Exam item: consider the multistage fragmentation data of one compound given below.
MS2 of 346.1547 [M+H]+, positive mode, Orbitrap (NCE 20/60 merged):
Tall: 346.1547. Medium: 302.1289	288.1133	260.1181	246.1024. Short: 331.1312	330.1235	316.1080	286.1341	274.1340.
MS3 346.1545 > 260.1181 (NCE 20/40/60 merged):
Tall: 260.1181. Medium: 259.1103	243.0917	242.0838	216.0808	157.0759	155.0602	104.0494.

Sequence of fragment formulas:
C21H20N3O2+ -(C4H6O2)-> C17H14N3+
Q: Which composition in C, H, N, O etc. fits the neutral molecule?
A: C21H19N3O2
Q: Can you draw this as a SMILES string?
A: CCc1c(-c2ccccc2)nc(N)c(C#N)c1-c1ccc(O)c(OC)c1
Q: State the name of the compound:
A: 2-amino-5-ethyl-4-(4-hydroxy-3-methoxyphenyl)-6-phenylnicotinonitrile
